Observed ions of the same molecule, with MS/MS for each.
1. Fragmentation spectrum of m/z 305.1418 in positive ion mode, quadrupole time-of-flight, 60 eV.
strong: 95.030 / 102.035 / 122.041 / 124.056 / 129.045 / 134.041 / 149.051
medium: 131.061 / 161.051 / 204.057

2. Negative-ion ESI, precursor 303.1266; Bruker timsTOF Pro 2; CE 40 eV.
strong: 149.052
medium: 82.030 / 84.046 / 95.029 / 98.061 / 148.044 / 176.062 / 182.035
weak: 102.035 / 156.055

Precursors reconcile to 304.1345 from 305.1418 as [M+H]+, 304.1339 from 303.1266 as [M-H]-.
{"formula": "C15H17FN4O2", "fragments": "from the [M-H]- precursor, 182.035 C10H4N3O-; 176.062 C9H7FN3-; 98.061 C5H8NO-; 95.029 C6H4F-; 82.030 C4H4NO-", "smiles": "O=C(NCC1CC(O)C1)Nc1cnn(-c2ccccc2F)c1"}
